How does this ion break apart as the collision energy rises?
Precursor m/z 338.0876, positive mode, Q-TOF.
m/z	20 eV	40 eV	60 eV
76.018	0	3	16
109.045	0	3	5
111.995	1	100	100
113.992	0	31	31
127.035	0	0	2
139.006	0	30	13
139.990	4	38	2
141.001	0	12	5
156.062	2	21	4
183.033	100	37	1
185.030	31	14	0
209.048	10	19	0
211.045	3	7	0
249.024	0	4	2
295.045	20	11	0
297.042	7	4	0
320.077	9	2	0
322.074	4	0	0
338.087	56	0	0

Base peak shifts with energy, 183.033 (C8H8ClN2O+) first, then 111.995 (C5H3ClN+) at the top of the ramp.
Selected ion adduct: [M+H]+. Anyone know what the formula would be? C16H14ClF2N3O. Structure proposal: O=C(c1cc(Cl)ccn1)N1CCN(c2cccc(F)c2F)CC1. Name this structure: 1-(4-chloropyridine-2-carbonyl)-4-(2,3-difluorophenyl)piperazine.
